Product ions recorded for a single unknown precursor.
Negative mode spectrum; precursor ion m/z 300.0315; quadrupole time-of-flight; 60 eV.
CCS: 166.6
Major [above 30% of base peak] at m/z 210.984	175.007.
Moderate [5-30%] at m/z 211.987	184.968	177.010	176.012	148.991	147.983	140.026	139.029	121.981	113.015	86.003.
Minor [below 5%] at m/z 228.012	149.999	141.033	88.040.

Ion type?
[M-H]-
Based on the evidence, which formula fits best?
C12H13Cl2N3O2
Which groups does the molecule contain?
amide, methoxy, benzene ring, imidazole, aryl chloride
What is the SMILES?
CC(NC(=O)COC)c1nc2cc(Cl)c(Cl)cc2[nH]1
